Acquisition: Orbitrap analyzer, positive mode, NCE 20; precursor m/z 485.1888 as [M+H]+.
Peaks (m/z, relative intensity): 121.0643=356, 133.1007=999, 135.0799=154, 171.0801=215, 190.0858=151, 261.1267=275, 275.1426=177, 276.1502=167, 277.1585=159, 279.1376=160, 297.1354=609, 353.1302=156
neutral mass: 484.1828
precursor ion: C25H32ClF2O5+
fragments: 171.0801 C12H11O+, 135.0799 C9H11O+, 133.1007 C10H13+, 121.0643 C8H9O+
formula: C25H31ClF2O5
rdbe: 9
name: Halobetasol propionate
smiles: CCC(=O)OC1(C(=O)CCl)C(C)CC2C3CC(F)C4=CC(=O)C=CC4(C)C3(F)C(O)CC21C
